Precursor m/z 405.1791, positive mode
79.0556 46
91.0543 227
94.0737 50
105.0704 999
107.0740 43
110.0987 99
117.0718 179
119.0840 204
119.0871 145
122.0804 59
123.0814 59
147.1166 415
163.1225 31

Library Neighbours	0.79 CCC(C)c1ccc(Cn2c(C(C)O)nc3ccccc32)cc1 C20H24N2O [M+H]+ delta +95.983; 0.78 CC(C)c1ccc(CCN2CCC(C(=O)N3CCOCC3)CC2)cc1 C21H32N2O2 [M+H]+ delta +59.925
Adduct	[M+Na]+
Formula	C22H26N2O4
Fragments	117.0718 C9H9+, 105.0704 C8H9+, 91.0543 C7H7+
Smiles	CCCc1ccc(C(C)N(CC(N)=O)C(=O)c2ccc3c(c2)OCCO3)cc1
Instrument	Bruker timsTOF Pro 2
Collision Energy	60 eV
Ccs	207.2
